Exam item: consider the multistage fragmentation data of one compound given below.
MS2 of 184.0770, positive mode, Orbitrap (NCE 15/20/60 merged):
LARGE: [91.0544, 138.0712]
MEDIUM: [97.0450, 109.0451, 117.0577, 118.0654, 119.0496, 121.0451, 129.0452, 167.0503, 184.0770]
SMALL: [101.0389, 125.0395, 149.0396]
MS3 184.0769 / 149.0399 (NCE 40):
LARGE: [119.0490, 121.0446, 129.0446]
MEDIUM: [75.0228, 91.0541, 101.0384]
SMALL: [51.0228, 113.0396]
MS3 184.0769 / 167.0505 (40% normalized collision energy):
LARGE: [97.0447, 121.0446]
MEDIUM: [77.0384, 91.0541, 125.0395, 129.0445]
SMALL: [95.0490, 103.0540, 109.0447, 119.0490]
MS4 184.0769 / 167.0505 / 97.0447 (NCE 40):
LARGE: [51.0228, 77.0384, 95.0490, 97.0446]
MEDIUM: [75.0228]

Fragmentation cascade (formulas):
C9H11FNO2+, minus H5NO gives C9H6FO+
C9H11FNO2+, minus H3N gives C9H8FO2+, minus C3H2O2 gives C6H6F+
1. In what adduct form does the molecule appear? [M+H]+
2. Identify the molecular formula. C9H10FNO2
3. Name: p-FLUOROPHENYLALANINE
4. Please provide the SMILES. NC(Cc1ccc(F)cc1)C(=O)O
